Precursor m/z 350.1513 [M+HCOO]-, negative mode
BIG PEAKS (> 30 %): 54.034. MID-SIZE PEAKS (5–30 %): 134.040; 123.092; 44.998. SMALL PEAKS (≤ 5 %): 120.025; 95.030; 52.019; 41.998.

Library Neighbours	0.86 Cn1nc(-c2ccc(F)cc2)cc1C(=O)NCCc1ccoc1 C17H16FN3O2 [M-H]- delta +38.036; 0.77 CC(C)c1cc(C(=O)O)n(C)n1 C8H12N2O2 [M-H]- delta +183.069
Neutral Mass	305.1540
Candidate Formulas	C11H21ClFN7 (0.0 ppm), C11H20F5N3O (+1.5 ppm), C16H20FN3O2 (-2.8 ppm), C8H22ClF2N7O (-3.8 ppm); 10 CHNOPSFCl formulas within 5 ppm
Formula	C16H20FN3O2
Smiles	CC(C)c1cc(C(=O)NC(CO)c2ccc(F)cc2)n(C)n1
Instrument	Orbitrap ID-X
Collision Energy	NCE 60%
